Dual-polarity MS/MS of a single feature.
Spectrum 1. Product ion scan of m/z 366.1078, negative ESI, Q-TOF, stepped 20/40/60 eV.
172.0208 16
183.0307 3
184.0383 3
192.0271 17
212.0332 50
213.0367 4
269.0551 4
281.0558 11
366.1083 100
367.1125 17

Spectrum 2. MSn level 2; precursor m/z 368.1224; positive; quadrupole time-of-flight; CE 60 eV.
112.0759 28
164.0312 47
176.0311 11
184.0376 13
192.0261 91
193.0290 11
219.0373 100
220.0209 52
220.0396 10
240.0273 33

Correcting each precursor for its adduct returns 367.1151 from 366.1078 as [M-H]-, 367.1151 from 368.1224 as [M+H]+.
Q: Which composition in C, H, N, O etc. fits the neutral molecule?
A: C17H16F3N3O3
Q: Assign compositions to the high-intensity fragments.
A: from the [M-H]- precursor, 281.0558 C13H8F3N2O2-, 269.0551 C12H8F3N2O2-, 212.0332 C10H5F3NO-, 192.0271 C10H4F2NO-, 172.0208 C10H3FNO-
Q: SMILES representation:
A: CN1CCN(C(=O)c2cc3cccc(C(F)(F)F)c3[nH]c2=O)CCC1=O
